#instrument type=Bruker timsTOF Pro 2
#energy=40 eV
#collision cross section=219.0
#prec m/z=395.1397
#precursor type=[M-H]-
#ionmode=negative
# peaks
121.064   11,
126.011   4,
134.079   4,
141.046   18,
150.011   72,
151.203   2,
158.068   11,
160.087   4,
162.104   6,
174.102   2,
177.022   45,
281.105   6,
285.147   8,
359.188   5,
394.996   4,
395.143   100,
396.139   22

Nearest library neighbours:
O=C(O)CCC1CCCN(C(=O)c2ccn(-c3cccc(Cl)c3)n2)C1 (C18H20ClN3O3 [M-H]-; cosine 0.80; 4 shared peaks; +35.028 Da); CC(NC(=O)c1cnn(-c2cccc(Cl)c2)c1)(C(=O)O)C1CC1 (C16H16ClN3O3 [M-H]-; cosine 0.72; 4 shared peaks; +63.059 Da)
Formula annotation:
C20H21ClN6O
Q: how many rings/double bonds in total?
13
Output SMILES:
O=C(c1ccn(-c2ccccc2Cl)n1)N1CCCC(c2n[nH]c(C3CC3)n2)C1
